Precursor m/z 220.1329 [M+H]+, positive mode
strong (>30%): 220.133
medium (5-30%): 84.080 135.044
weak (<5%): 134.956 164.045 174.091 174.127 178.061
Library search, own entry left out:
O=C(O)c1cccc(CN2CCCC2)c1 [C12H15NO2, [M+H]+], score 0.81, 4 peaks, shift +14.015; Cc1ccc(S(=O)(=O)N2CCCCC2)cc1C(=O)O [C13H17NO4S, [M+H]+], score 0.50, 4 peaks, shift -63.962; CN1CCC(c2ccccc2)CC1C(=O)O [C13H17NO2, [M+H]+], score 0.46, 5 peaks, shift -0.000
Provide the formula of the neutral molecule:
C13H17NO2
Proposed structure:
O=C(O)c1cccc(CN2CCCCC2)c1
Instrument:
Orbitrap ID-X
Collision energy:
NCE 20%
